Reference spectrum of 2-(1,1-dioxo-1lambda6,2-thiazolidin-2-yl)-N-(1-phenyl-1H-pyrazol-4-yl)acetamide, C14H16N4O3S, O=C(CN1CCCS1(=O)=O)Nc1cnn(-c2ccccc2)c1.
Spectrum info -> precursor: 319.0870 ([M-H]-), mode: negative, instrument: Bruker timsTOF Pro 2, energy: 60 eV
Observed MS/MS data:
63.9631 : 100 [O2S-] | 64.9712 : 26 [HO2S-] | 78.0350 : 3 [C5H4N-] | 82.0312 : 7 [C4H4NO-] | 83.9915 : 9 | 90.9865 : 76 [C2H3O2S-] | 91.9812 : 95 [CH2NO2S-] | 92.0493 : 10 | 92.0524 : 3 [C3H10NS-] | 96.0465 : 4 [C5H6NO-] | 98.0072 : 23 | 102.0350 : 15 | 120.0120 : 52 [C3H6NO2S-] | 127.0528 : 5 | 129.0451 : 11 | 130.0525 : 8 | 131.0605 : 20 | 141.0439 : 24 | 157.0401 : 57 | 184.0516 : 57 [C10H6N3O-]
Ion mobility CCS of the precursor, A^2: 176.8
